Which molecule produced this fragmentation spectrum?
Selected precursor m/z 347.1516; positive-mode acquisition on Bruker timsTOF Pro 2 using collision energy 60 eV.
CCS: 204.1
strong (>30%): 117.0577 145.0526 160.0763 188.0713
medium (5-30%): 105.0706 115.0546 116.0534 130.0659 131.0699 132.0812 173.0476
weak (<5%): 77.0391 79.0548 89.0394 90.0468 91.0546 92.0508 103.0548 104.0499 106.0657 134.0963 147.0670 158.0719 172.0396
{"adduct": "[M+H]+", "formula": "C20H18N4O2", "smiles": "CC1(C)C(=O)Nc2ccc(C(=O)Nc3ccc(-c4cc[nH]n4)cc3)cc21"}
